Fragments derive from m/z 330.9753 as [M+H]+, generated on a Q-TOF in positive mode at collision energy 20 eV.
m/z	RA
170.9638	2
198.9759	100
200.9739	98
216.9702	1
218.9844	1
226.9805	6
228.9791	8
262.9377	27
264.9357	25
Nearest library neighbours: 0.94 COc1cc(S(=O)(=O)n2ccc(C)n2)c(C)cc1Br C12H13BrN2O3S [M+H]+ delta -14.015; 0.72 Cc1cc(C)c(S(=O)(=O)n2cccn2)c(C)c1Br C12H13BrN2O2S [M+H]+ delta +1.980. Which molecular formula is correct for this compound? C11H11BrN2O3S. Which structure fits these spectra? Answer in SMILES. COc1cc(S(=O)(=O)n2cccn2)c(C)cc1Br. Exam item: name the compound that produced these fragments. 1-(4-bromo-5-methoxy-2-methylbenzenesulfonyl)-1H-pyrazole.
